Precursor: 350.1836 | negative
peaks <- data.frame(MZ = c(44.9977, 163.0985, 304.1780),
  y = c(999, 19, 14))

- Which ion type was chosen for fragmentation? [M+HCOO]-
- Which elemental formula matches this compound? C15H23N5O2
- What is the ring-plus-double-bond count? 7
- Give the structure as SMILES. C1CC(NC(=O)N2CCN(c3cnccn3)CC2)CCC1O
- Instrument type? Orbitrap ID-X
- CE: NCE 15/20/60 merged
